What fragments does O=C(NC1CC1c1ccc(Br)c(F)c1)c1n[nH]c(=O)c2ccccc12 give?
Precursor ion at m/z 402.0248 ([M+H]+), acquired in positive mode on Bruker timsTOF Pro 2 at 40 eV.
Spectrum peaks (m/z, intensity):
90.0335 (8), 90.0353 (9), 117.0468 (11), 121.0433 (10, C8H6F+), 130.0304 (21), 132.0368 (9, C9H5F+), 133.0444 (11, C9H6F+), 134.0520 (44, C9H7F+), 145.0398 (100, C8H5N2O+), 145.0445 (51), 147.0556 (16, C8H7N2O+), 161.0698 (8), 173.0335 (12, C9H5N2O2+), 173.0379 (40), 186.9552 (9, C7H5BrF+), 200.9728 (11), 201.0505 (36), 202.0603 (18, C10H8N3O2+), 203.0173 (15)
Collision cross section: 186.4
